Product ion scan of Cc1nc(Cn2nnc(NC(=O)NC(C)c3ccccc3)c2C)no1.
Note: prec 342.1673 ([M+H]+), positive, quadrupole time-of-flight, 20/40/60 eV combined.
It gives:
- high (> 30 %): 105.070 [C8H9+]; 238.105 [C8H12N7O2+]
- mid (5–30 %): 77.039 [C6H5+]; 79.055 [C6H7+]; 83.061; 103.055 [C8H7+]; 108.056; 109.040; 125.083; 151.062 [C6H7N4O+]; 193.072; 221.079 [C8H9N6O2+]
- low (≤ 5 %): 81.045 [C4H5N2+]; 97.040 [C4H5N2O+]; 137.046 [C5H5N4O+]; 167.093 [C7H11N4O+]
